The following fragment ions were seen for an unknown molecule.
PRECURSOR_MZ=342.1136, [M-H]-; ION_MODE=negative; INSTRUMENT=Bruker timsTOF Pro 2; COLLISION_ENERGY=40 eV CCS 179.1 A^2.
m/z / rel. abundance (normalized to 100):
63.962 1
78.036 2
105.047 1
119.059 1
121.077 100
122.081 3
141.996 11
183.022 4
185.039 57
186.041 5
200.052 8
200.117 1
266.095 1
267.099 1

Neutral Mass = 343.1202
Precursor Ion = C14H20N3O5S-
Fragments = 200.052 C7H10N3O2S-; 185.039 C7H9N2O2S-; 183.022 C7H7N2O2S-; 141.996 C5H4NO2S-; 121.077 C7H9N2-
Formula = C14H21N3O5S
Rdbe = 6
Groups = carboxylic acid; methoxy; sulfonamide; pyridine; pyrrolidine
Smiles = COCC1(C(=O)O)CCCN1S(=O)(=O)c1ccc(N(C)C)nc1
